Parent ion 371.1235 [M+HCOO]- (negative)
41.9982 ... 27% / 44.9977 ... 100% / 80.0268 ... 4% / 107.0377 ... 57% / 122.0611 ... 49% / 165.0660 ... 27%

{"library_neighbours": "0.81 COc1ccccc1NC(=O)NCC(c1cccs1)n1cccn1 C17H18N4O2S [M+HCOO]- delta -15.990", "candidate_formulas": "C13H18F4N2O3 (-0.2 ppm), C18H18N2O4 (-4.2 ppm), C9H20FN6O4P (-4.5 ppm); 29 CHNOPSFCl formulas within 5 ppm", "formula": "C18H18N2O4", "smiles": "c1ccc(NC(=O)NCC(c2ccco2)c2ccco2)cc1OC", "instrument": "Orbitrap ID-X, MSn scans merged into one pseudo-MS2", "collision_energy": "merged NCE 15/20/40/60"}
